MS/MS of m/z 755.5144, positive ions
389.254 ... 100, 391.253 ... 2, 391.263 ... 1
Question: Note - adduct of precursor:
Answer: [2M+Na]+
Question: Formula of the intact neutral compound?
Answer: C19H34N4O3
Question: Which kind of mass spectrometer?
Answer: Bruker timsTOF Pro 2
Question: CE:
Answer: 40 eV
Question: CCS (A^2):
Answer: 285.0
